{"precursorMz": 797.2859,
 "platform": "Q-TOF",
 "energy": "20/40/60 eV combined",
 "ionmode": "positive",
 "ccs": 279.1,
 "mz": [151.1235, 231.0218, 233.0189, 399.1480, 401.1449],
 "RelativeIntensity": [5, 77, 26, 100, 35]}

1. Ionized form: [2M+H]+
2. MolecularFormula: C22H23ClN2O3
3. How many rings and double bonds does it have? 12
4. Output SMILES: O=C1CCCN1C1CCN(C(=O)c2ccc(Oc3cccc(Cl)c3)cc2)CC1
5. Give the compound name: 1-{1-[4-(3-chlorophenoxy)benzoyl]piperidin-4-yl}pyrrolidin-2-one
